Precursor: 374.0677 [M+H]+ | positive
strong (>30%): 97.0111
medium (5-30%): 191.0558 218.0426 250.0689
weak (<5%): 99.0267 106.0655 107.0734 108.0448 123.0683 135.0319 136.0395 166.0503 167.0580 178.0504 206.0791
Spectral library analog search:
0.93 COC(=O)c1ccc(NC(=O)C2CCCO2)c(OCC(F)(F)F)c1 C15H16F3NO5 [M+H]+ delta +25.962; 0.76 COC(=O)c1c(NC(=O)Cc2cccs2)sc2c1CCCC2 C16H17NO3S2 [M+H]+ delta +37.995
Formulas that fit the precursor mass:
C16H14F3NO4S (+2.3 ppm), C12H13F2N7OS2 (+3.5 ppm), C15H12FN7S2 (+6.6 ppm), C12H16F4N3O2PS (-8.8 ppm); 144 CHNOPSFCl formulas within 10 ppm
State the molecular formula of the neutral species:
C16H14F3NO4S
Determine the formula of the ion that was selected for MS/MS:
C16H15F3NO4S+
Which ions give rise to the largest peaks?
250.0689 C10H11F3NO3+; 218.0426 C9H7F3NO2+; 97.0111 C5H5S+
What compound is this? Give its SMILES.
COC(=O)c1ccc(NC(=O)Cc2ccsc2)c(OCC(F)(F)F)c1
Compound:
methyl 4-[2-(thiophen-3-yl)acetamido]-3-(2,2,2-trifluoroethoxy)benzoate
MS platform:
Bruker timsTOF Pro 2
CE:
40 eV
CCS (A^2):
181.8
